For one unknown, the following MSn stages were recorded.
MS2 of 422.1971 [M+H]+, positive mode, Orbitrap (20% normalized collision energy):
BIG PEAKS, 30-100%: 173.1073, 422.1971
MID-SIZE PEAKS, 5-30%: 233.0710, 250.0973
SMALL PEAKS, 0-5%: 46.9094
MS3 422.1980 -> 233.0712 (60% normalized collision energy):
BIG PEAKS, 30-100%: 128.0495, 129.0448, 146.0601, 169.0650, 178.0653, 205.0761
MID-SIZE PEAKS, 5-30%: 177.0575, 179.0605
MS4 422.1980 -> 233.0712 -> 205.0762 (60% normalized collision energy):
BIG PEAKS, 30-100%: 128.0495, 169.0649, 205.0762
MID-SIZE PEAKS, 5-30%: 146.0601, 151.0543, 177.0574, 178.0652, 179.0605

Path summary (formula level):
C26H24N5O+ -(C11H15N3)-> C15H9N2O+ -(CO)-> C14H9N2+
- What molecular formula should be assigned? C26H23N5O
- Can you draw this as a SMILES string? CC(C)C(NC(=O)c1cc(-c2cccnc2)nc2ccccc12)c1nc2ccccc2[nH]1
